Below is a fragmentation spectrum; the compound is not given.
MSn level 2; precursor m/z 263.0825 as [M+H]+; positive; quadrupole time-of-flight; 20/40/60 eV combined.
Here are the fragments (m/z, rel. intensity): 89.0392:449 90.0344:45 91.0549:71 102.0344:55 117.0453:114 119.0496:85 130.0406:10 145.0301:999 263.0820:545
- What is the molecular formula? C16H10N2O2
- Structure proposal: N#Cc1cccc(NC(=O)c2cc3ccccc3o2)c1
